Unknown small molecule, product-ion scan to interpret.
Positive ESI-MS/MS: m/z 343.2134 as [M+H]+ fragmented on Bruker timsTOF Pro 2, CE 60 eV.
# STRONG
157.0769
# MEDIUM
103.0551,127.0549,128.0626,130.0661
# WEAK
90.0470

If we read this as [M+H]+, the neutral should be 343.2134 - 1.0073 = 342.2061 Da.
33 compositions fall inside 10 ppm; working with C19H26N4O2 (+1.6 ppm; RDBE 9).
Fragment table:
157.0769 C10H9N2+, loss of C9H18N2O2
130.0661 C9H8N+, loss of C10H19N3O2
128.0626 C10H8+, loss of C9H19N4O2
127.0549 C10H7+, loss of C9H20N4O2
103.0551 C8H7+, loss of C11H20N4O2
Fragment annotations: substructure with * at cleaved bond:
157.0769 *Cc1ccc(-n2cccn2)cc1
In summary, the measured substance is CN(CC(=O)O)C1CCCN(Cc2ccc(-n3cccn3)cc2)CC1, of composition C19H26N4O2.
